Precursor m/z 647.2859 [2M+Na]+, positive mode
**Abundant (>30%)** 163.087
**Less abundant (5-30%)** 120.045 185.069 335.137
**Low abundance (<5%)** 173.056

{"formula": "C18H20N2O3", "name": "N-{4-[(2-hydroxyethyl)carbamoyl]phenyl}-2,5-dimethylbenzamide", "smiles": "Cc1ccc(C)c(C(=O)Nc2ccc(C(=O)NCCO)cc2)c1", "instrument": "Bruker timsTOF Pro 2", "collision_energy": "60 eV", "ccs": "260.5"}
